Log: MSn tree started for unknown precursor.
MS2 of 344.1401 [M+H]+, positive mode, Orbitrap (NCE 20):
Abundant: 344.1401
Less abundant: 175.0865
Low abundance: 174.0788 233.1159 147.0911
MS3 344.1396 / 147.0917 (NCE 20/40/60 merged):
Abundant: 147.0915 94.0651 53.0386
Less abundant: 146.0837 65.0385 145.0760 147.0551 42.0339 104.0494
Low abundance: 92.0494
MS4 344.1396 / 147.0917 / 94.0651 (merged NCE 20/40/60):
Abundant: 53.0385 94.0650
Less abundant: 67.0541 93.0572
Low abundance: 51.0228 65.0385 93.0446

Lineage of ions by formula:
C18H19FN3O3+, minus C9H8FNO3 gives C9H11N2+, minus C3H3N gives C6H8N+
formula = C18H18FN3O3
smiles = Cn1cc(-c2ccco2)nc1CCNC(=O)COc1ccc(F)cc1
